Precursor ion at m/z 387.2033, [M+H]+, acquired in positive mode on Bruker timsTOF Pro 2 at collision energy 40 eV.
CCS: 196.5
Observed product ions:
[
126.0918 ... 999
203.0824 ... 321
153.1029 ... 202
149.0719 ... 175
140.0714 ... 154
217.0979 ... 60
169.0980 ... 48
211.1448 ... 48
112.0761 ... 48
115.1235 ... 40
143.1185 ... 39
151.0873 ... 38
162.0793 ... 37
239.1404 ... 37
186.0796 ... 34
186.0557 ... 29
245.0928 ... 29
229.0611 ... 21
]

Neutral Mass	386.1954
Formula	C20H26N4O4
Groups	amide; lactam; methoxy; benzene ring; piperazine
Smiles	COc1ccc(-c2noc(CCCC(=O)N3CCN(C)C(=O)C3(C)C)n2)cc1
